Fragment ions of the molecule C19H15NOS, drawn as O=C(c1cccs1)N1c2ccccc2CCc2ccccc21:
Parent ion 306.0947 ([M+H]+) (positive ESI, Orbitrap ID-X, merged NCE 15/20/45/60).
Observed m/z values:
strong (>30%): 306.0946 [C19H16NOS+] 110.9895 [C5H3OS+]
medium (5-30%): 222.0912 [C15H12NO+] 194.0963 [C14H12N+]
